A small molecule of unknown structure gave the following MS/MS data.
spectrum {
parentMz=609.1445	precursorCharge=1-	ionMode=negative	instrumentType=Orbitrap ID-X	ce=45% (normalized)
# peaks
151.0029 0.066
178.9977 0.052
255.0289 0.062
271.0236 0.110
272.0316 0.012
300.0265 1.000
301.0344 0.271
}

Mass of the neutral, [M-H]- basis: 609.1445 + 1.0073 = 610.1518 Da
5 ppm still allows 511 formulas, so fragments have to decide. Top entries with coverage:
C26H33F3O9S2 -0.1 ppm, 100%
C20H27FN6O15 -0.1 ppm, 100%
C24H30N6O9S2 +0.3 ppm, 100%
C24H22N10O10 -0.4 ppm, 100%
C27H30O16 -2.6 ppm, 100%
Coverage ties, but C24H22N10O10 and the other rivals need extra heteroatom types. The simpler C27H30O16 is right (-2.6 ppm; RDBE 13).
Consistent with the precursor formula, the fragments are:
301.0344 C15H9O7-, loss of C12H20O9
300.0265 C15H8O7-, loss of C12H21O9
271.0236 C14H7O6-, loss of C13H22O10
255.0289 C14H7O5-, loss of C13H22O11
151.0029 C7H3O4-, loss of C20H26O12; flavonoid A-ring RDA ion (1,3A-)
Class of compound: Phenylpropanoids and polyketides > Flavonoids > Flavonoid glycosides
Natural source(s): Hypericum perforatum, Styphnolobium japonicum, among others
Matched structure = RUTIN, C27H30O16, C1(O)C(O)C(COC2OC(C)C(O)C(O)C2O)OC(Oc2c(-c3ccc(O)c(O)c3)oc3cc(O)cc(O)c3c2=O)C1O
